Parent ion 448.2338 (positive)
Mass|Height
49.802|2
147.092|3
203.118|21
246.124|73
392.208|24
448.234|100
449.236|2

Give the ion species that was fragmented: [M+H]+
What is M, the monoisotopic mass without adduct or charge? 447.2270
Formula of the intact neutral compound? C25H29N5O3
What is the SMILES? CCC(=O)N1CCc2cc(N3CC(C(=O)N4CCN(c5ccccn5)CC4)CC3=O)ccc21
Name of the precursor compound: 1-(1-PROPANOYL-2,3-DIHYDRO-1H-INDOL-5-YL)-4-[4-(PYRIDIN-2-YL)PIPERAZINE-1-CARBONYL]PYRROLIDIN-2-ONE
Instrument: Orbitrap ID-X
Which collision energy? NCE 20
